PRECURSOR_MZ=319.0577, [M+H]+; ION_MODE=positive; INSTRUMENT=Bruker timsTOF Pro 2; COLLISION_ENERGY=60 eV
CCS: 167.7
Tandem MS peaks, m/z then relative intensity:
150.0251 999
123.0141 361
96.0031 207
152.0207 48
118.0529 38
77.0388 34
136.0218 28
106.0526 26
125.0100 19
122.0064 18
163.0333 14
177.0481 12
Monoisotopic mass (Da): 318.0497
Diagnostic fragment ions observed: 77.0388 = phenyl
What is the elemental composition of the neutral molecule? C15H14N2O2S2
What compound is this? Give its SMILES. CCN(c1nc2ccccc2s1)S(=O)(=O)c1ccccc1
